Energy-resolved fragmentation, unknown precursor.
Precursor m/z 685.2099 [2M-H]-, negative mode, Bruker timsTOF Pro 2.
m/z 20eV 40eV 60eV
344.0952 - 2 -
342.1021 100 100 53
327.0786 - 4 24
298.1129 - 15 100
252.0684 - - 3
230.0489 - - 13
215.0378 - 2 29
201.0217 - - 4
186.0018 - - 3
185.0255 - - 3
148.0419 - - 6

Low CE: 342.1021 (C15H20NO6S-) most intense. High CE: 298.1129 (C14H20NO4S-) most intense.
Q: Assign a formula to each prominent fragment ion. 342.1021 C15H20NO6S-; 298.1129 C14H20NO4S-; 230.0489 C9H12NO4S-; 215.0378 C9H11O4S-
Elemental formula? C15H21NO6S
Top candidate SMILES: COc1cc(S(=O)(=O)N2CCC(C(=O)O)CC2)c(OC)cc1C
